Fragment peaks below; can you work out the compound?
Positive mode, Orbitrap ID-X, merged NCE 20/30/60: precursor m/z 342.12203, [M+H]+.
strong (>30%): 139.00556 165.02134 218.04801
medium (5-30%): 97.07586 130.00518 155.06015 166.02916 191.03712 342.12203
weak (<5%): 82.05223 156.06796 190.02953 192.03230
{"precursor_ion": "C16H17ClN7+", "formula": "C16H16ClN7", "rdbe": "12", "smiles": "CCc1nccn1Cc1cn(Cc2cn3cc(Cl)ccc3n2)nn1"}
